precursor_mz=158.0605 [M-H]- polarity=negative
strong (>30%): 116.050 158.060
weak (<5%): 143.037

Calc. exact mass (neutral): 159.0684. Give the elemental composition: C10H9NO. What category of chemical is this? Indoles and derivatives. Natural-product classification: Alkaloids; Tryptophan alkaloids. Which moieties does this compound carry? ketone, benzene ring, indole. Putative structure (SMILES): c1ccc2c(C(C)=O)c[nH]c2c1. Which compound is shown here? 3-Acetylindole. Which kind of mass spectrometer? Orbitrap ID-X. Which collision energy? 45% (normalized).
